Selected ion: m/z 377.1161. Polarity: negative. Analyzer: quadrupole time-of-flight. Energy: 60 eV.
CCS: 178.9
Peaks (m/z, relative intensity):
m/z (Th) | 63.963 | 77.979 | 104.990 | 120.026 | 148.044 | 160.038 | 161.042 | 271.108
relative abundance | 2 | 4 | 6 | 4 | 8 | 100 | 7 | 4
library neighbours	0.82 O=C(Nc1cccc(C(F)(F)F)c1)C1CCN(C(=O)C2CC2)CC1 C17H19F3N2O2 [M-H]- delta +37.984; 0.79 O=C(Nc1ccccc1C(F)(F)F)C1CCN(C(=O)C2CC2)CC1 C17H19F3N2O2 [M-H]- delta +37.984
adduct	[M-H]-
candidate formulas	C16H19ClF4N4 (-0.2 ppm), C16H21F3N2O3S (+2.3 ppm), C10H22F3N6O2PS (+5.1 ppm); 135 CHNOPSFCl formulas within 10 ppm
formula	C16H21F3N2O3S
smiles	CCCS(=O)(=O)N1CCCC(C(=O)Nc2cccc(C(F)(F)F)c2)C1
